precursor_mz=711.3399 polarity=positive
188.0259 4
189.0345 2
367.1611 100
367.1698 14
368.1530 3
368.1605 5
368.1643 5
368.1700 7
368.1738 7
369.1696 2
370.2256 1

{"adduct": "[2M+Na]+", "neutral_mass": "344.1736", "formula": "C19H24N2O4", "precursor_ion": "C38H48N4NaO8+", "instrument": "Bruker timsTOF Pro 2", "collision_energy": "60 eV", "ccs": "245.0"}
